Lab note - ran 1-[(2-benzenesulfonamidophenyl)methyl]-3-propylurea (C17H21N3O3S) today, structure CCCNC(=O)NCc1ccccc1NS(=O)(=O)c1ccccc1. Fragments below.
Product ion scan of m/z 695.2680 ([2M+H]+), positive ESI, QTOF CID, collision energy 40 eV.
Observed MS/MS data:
strong (>30%): 246.059 182.097
